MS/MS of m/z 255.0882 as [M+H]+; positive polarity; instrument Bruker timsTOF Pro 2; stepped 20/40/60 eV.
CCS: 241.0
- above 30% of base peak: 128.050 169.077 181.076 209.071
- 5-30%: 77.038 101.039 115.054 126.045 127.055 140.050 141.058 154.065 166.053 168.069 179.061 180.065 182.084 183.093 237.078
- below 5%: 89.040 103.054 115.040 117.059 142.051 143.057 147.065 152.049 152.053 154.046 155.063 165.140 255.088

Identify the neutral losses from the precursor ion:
H2O (water) to 237.078
Best-fit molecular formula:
C13H10N4O2
Chemical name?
5-methyl-1-(quinolin-5-yl)-1H-1,2,3-triazole-4-carboxylic acid
Molecular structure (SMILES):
c1(-n2nnc(C(=O)O)c2C)cccc2ncccc12
